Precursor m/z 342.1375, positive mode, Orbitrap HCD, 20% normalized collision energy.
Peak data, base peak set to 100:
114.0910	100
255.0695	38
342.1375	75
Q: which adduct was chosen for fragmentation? [M+H]+
Neutral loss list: C4H9NO (morpholine) to 255.0695
Neutral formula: C17H19N5OS
Contained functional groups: tertiary amine; thioether; benzene ring; morpholine; pyrimidine
Report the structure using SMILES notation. c1ccc(-c2cc(SCCN3CCOCC3)n3ncnc3n2)cc1
